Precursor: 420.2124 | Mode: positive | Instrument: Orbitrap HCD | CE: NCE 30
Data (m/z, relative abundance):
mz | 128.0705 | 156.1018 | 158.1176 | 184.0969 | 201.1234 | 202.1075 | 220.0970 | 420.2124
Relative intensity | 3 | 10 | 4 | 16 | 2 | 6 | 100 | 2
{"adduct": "[M+H]+", "neutral_mass": "419.2056", "formula": "C21H29N3O6", "smiles": "CCOC(=O)C1CCN(C(=O)NC2CC(=O)N(c3ccc(OC)c(OC)c3)C2)CC1"}
